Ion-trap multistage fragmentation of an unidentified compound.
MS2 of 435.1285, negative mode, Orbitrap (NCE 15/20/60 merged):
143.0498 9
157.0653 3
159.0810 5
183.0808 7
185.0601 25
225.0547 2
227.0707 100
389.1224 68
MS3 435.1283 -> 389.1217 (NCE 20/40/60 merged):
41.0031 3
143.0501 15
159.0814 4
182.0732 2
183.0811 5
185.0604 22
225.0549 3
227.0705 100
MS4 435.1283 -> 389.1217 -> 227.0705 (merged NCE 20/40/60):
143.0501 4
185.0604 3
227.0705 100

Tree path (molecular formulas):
C21H23O10- -(CH2O2)-> C20H21O8- -(C6H10O5)-> C14H11O3-
Question: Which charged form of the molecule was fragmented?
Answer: [M+HCOO]-
Question: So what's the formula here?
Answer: C20H22O8
Question: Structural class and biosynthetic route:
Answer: Shikimates and Phenylpropanoids > Stilbenoids > Monomeric stilbenes
Question: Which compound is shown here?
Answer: Resveratrol 3-Glucoside
Question: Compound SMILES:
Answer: OCC1OC(Oc2cc(O)cc(C=Cc3ccc(O)cc3)c2)C(O)C(O)C1O
Question: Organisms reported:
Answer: Vitis vinifera, Picea sitchensis and 46 more
